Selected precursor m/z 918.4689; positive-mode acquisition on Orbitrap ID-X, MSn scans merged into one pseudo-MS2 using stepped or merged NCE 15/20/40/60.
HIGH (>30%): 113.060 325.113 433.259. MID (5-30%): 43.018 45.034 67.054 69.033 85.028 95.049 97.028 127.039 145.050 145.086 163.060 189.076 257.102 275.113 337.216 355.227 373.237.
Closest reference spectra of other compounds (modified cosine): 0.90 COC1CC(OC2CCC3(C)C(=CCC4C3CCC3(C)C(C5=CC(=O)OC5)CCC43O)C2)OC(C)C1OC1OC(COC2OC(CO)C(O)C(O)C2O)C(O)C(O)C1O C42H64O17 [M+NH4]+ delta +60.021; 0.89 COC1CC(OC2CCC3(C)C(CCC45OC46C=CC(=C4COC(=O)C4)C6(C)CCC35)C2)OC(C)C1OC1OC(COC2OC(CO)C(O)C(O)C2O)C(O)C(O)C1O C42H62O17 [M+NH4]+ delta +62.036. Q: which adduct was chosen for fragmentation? [M+NH4]+. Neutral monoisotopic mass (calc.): 900.4355. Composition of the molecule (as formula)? C44H68O19. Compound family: Lipids and lipid-like molecules > Steroids and steroid derivatives > Steroid lactones. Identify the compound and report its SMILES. COC1CC(OC2CCC3(C)C(CCC4C3CCC3(C)C(C5=CC(=O)OC5)C(OC(C)=O)CC43O)C2)OC(C)C1OC1OC(COC2OC(CO)C(O)C(O)C2O)C(O)C(O)C1O. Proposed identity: challenge-055. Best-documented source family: Apocynaceae.
